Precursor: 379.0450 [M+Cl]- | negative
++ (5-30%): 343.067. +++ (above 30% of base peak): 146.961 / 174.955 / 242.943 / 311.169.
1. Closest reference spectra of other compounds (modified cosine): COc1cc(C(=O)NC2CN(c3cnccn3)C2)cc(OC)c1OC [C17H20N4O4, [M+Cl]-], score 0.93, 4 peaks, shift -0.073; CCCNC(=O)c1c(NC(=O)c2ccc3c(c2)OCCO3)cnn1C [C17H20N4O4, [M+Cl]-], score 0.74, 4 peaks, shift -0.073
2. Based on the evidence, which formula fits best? C13H14F2N4O3S
3. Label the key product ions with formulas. 343.067 C13H13F2N4O3S-
4. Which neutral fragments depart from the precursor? ClH (hydrogen chloride) to 343.067
5. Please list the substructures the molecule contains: sulfonamide; benzene ring; aryl fluoride
6. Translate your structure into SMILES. O=S(=O)(NCC1CCC(c2ncn[nH]2)O1)c1ccc(F)cc1F
7. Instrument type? Orbitrap ID-X
8. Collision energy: merged NCE 15/20/60
